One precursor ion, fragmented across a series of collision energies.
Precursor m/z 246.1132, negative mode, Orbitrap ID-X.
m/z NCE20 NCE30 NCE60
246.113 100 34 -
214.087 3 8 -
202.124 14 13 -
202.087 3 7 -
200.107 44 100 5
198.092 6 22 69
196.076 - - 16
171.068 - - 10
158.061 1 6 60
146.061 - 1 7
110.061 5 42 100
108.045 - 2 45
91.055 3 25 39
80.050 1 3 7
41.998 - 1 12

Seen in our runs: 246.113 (C14H16NO3-) tops the low-energy scan, 110.061 (C6H8NO-) tops the high-energy scan.
ADDUCT: [M-H]-
FRAGMENTS: 202.124 C13H16NO-, 200.107 C13H14NO-, 198.092 C13H12NO-, 196.076 C13H10NO-, 171.068 C11H9NO-, 158.061 C10H8NO-, 110.061 C6H8NO-, 108.045 C6H6NO-
FORMULA: C14H17NO3
SMILES: Cc1cccc(C(=O)N2CCCCC2C(=O)O)c1
NAME: 1-(3-METHYLBENZOYL)PIPERIDINE-2-CARBOXYLIC ACID
